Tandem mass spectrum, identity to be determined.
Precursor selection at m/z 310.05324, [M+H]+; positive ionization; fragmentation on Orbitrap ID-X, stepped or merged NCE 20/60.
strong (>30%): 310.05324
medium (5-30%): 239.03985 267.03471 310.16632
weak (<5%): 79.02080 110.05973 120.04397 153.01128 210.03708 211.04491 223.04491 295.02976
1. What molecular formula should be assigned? C17H11NO3S
2. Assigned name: 3-(2-Benzothiazolyl)-6-methoxycoumarin
3. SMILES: COc1ccc2oc(=O)c(-c3nc4ccccc4s3)cc2c1
